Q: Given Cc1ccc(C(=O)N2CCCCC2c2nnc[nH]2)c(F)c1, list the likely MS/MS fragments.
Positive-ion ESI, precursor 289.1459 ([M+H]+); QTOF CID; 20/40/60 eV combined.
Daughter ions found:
83.029:11 109.045:30[C7H6F+] 136.087:2[C7H10N3+] 137.040:100[C8H6FO+] 289.146:26[C15H18FN4O+]
Collision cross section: 163.7
